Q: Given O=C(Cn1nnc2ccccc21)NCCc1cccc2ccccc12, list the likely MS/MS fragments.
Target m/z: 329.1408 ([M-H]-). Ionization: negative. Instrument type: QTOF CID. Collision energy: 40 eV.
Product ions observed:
77.0398 | 1000
90.0345 | 65
104.0524 | 50
118.0414 | 543 (C6H4N3-)
141.0707 | 321 (C11H9-)
Ion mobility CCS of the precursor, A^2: 182.9
